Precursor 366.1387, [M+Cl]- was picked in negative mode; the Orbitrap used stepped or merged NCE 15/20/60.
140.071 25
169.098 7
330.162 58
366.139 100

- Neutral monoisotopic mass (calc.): 331.1696
- Formulas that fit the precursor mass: C8H20F3N9O2 (+0.3 ppm), C18H22FN3O2 (-0.9 ppm), C13H25F4N3S (-3.7 ppm), C15H23F2N3O3 (-4.4 ppm); 17 CHNOPSFCl formulas within 5 ppm
- Best-fit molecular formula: C18H22FN3O2
- Any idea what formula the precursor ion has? C18H22ClFN3O2-
- MS2 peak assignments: 330.162 C18H21FN3O2-; 169.098 C8H13N2O2-; 140.071 C7H10NO2-
- 2D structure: c12ccc(F)cc1c(CCN1CC(C(=O)NC(C)C)CC1=O)c[nH]2
- Best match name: 1-[2-(5-fluoro-1H-indol-3-yl)ethyl]-5-oxo-N-(propan-2-yl)pyrrolidine-3-carboxamide
